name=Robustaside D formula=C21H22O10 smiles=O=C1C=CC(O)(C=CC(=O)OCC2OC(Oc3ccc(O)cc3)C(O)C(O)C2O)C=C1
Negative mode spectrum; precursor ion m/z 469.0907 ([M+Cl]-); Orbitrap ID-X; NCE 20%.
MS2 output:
#m/z  intensità
161.0240  33
179.0342  28
323.0748  31
433.1125  100
